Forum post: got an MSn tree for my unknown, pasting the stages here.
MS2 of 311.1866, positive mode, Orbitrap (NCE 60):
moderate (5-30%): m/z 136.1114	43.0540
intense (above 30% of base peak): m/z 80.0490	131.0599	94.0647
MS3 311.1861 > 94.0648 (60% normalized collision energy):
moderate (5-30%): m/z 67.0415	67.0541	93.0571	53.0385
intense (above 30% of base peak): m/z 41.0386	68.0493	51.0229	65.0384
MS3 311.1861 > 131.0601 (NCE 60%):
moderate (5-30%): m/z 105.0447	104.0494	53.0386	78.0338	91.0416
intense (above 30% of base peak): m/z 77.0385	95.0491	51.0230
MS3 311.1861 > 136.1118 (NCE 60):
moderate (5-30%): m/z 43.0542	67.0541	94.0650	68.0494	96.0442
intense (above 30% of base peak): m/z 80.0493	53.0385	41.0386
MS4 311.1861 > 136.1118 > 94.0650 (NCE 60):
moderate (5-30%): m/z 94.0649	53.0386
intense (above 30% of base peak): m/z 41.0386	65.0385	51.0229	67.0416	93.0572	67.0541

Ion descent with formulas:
C18H23N4O+ -(C12H15N3O)-> C6H8N+
C18H23N4O+ -(C10H16N2O)-> C8H7N2+
C18H23N4O+ -(C9H9N3O)-> C9H14N+ -(C3H6)-> C6H8N+
- What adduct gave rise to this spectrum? [M+H]+
- Empirical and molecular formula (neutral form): C18H22N4O
- Structure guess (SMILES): c1cccc2nc(CNC(=O)C(CC(C)C)n3cccc3)[nH]c12
